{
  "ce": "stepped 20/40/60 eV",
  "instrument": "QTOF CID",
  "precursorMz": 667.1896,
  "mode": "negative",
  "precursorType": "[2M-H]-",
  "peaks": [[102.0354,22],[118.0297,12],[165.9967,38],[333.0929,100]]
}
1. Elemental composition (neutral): C16H18N2O4S
2. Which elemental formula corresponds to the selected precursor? C32H35N4O8S2-
3. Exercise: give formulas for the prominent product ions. 165.9967 C7H4NO2S-, 102.0354 C7H4N-
4. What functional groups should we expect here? carboxylic acid, nitrile, sulfonamide, benzene ring, pyrrolidine
5. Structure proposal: N#Cc1ccccc1S(=O)(=O)N1C(C(=O)O)CC2CCCCC21
6. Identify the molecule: (2S,3aS,7aS)-1-(2-cyanobenzenesulfonyl)-octahydro-1H-indole-2-carboxylic acid
